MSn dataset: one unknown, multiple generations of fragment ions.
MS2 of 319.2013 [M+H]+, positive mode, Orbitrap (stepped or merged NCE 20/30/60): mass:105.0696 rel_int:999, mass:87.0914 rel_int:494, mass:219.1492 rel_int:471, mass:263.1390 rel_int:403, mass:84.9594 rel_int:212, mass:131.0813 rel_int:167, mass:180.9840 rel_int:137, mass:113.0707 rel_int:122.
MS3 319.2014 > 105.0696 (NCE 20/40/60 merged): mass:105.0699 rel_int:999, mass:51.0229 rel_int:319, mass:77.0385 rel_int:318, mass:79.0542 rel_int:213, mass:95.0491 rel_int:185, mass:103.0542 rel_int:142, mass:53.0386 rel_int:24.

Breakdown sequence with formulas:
C18H27N2O3+ -(C10H18N2O3)-> C8H9+
FORMULA	C18H26N2O3
SMILES	CC(C(=O)N1CCN(C(=O)OC(C)(C)C)CC1)c1ccccc1
